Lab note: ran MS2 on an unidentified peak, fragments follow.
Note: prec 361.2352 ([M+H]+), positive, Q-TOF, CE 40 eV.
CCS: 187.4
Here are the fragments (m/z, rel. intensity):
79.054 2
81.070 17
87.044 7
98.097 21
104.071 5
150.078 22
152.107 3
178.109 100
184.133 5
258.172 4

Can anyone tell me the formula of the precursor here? C18H29N6O2+
m/z 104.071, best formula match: C4H10NO2+
Loss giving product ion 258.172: C4H9NO2
What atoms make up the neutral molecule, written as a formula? C18H28N6O2
What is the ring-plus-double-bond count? 8
Candidate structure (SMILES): CCn1cnc2c(N(C)C3CCC(NC(=O)CCOC)CC3)ncnc21
